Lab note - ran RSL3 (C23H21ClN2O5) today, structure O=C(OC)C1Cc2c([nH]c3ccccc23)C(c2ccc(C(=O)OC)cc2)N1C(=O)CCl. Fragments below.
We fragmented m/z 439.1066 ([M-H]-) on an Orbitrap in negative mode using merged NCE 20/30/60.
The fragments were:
**intense (over 30%)** 216.0815 [C16H10N-] 217.0892 [C16H11N-] 276.1018
**moderate (5 to 30%)** 274.0866 [C18H12NO2-] 439.1048 [C23H20ClN2O5-]
**faint (up to 5%)** 215.0737 [C16H9N-] 261.0785 403.1285 [C23H19N2O5-]
